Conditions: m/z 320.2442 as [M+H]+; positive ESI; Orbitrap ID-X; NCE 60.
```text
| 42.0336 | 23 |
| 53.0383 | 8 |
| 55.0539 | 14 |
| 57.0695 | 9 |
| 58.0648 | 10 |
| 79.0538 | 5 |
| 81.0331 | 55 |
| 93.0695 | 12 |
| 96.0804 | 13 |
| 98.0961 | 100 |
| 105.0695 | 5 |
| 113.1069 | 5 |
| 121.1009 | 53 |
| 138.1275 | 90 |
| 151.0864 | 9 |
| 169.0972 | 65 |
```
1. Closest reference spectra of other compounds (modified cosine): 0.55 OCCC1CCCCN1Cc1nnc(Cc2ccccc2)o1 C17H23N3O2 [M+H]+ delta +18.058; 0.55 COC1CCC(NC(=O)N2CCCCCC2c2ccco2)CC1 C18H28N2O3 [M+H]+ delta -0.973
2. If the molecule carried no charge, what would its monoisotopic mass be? 319.2372
3. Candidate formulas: C17H37NS2 (+0.6 ppm), C17H29N5O (-0.9 ppm), C16H33NO5 (+3.3 ppm), C14H30FN5O2 (-4.5 ppm)
4. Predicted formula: C17H29N5O
5. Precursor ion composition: C17H30N5O+
6. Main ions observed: 138.1275 C9H16N+, 121.1009 C9H13+, 98.0961 C6H12N+
7. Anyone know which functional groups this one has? amide; secondary amine; pyrazole
8. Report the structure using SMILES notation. CC1(C)CC(=NNC(=O)c2cc(C(C)(C)C)[nH]n2)CC(C)(C)N1
